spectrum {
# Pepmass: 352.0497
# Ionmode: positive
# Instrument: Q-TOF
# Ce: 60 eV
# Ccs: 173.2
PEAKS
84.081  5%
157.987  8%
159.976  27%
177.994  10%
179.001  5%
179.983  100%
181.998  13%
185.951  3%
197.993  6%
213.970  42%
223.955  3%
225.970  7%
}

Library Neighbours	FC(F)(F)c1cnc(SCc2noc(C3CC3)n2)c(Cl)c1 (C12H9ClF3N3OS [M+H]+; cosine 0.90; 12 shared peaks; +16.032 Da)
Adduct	[M+H]+
Formula	C13H13ClF3N3OS
Fragments	225.970 C7H4ClF3NS+, 223.955 C7H2ClF3NS+, 213.970 C6H4ClF3NS+, 181.998 C6H4ClF3N+, 179.983 C6H2ClF3N+, 177.994 C6H3F3NS+, 159.976 C6HClF2N+, 157.987 C6H2F2NS+
Smiles	CC(C)(C)c1nc(CSc2ncc(C(F)(F)F)cc2Cl)no1
